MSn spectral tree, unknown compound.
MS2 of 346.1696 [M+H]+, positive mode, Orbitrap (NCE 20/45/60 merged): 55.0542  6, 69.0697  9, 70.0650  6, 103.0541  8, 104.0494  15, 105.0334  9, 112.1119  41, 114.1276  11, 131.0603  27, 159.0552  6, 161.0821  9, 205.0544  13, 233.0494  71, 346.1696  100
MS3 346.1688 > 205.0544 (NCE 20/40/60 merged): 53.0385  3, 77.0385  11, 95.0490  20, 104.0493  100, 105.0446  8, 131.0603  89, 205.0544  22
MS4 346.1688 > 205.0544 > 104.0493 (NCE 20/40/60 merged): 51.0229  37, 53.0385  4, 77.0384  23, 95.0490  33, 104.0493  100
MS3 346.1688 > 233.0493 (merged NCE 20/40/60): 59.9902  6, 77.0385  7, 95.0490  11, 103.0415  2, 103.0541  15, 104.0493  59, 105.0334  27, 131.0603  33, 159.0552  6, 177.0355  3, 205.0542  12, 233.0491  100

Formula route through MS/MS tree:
C17H24N5OS+ -(C8H15NO)-> C9H9N4S+ -(C2H3N3S)-> C7H6N+
C17H24N5OS+ -(C7H15N)-> C10H9N4OS+
Question: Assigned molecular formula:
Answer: C17H23N5OS
Question: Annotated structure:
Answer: CC1CCCC(C)N1C(=O)CSc1nnc(-c2ccccc2)n1N
